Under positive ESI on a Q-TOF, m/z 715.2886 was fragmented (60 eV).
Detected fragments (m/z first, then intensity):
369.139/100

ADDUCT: [2M+Na]+
FORMULA: C19H20F2N2O2
